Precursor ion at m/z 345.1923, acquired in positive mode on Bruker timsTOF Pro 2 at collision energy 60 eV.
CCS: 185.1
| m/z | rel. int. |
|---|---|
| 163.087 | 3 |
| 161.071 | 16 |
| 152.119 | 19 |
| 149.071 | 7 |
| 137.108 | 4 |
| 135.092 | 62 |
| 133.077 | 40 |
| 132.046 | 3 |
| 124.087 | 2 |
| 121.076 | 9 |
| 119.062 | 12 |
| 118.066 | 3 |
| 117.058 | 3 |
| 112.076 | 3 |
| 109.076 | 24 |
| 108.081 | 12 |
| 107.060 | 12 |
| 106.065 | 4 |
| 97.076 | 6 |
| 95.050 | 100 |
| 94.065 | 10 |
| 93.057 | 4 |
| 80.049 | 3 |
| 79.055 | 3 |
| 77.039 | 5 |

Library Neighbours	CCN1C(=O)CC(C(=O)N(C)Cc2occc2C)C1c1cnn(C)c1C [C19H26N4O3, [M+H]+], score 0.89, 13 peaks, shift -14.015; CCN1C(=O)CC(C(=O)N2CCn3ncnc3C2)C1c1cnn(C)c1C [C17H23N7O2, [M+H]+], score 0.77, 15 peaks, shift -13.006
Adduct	[M+H]+
Candidate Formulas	C18H24N4O3 (+0.5 ppm), C14H28F3N2O2P (+2.8 ppm), C18H27ClF2N2 (+5.6 ppm), C16H21FN8 (-6.7 ppm), C10H25FN6O6 (+8.9 ppm); 44 CHNOPSFCl formulas within 10 ppm
Formula	C18H24N4O3
Fragments	135.092 C8H11N2+, 133.077 C8H9N2+, 95.050 C6H7O+
Smiles	CCN1C(=O)CC(C(=O)NCc2occc2C)C1c1cnn(C)c1C
